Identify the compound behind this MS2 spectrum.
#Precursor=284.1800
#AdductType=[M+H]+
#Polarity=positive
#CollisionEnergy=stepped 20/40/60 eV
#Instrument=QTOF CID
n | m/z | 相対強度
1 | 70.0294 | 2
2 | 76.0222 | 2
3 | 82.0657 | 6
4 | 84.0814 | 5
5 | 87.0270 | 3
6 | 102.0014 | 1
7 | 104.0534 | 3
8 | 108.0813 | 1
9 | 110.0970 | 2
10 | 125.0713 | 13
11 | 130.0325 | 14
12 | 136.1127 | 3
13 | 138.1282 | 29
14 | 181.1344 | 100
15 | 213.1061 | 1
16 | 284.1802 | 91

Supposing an [M+H]+ ion, M works out to 284.1800 - 1.0073 = 283.1727 Da.
12 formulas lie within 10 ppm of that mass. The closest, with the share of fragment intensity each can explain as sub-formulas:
C14H25N3OS +3.1 ppm, 100%
C16H23F2NO -7.2 ppm, 26%
C16H26ClNO +8.6 ppm, 26%
C15H26NO2P +9.2 ppm, 26%
Peak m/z 181.1344 is consistent with C10H17N2O+, a subformula of C14H25N3OS but not of C16H23F2NO.
The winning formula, C14H25N3OS, shows a +3.1 ppm deviation and RDBE 4.
Fragment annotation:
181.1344 C10H17N2O+, loss of C4H9NS
138.1282 C9H16N+, loss of C5H10N2OS
136.1127 C9H14N+, loss of C5H12N2OS
130.0325 C5H8NOS+, loss of C9H18N2
125.0713 C6H9N2O+, loss of C8H17NS
84.0814 C5H10N+, loss of C9H16N2OS; tetrahydropyridinium (piperidine type)
82.0657 C5H8N+, loss of C9H18N2OS
Each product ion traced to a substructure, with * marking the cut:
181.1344 *C(=O)NC1CCN(CC(=C)C)CC1
138.1282 *C1CCN(CC(=C)C)CC1
136.1127 *C1CCN(CC(=C)C)CC1
130.0325 *C(=O)N1CCSCC1
Best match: N-[1-(2-methylprop-2-en-1-yl)piperidin-4-yl]thiomorpholine-4-carboxamide (C14H25N3OS), SMILES C=C(C)CN1CCC(NC(=O)N2CCSCC2)CC1
